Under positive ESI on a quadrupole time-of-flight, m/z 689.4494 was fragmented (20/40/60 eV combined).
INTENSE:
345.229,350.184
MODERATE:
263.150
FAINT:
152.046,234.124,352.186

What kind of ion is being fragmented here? [2M+H]+. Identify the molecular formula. C19H28N4O2. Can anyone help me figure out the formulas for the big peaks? 345.229 C19H29N4O2+, 263.150 C13H19N4O2+. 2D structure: c1c(C(=O)N2CC3CCCC3C2)cnn1CC(=O)NC1CCCCC1.
